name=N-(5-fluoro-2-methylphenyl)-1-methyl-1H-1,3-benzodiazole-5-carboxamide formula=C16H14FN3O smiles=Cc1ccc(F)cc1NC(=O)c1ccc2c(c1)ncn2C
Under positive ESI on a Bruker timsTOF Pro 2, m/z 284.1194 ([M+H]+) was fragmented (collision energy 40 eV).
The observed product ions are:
(92.0504,53)
(109.0457,31)
(124.0563,63)
(131.0609,338)
(132.0686,999)
(158.0715,35)
(159.0566,408)
(266.1104,37)
(284.1201,252)
Ion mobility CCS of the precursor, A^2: 172.7
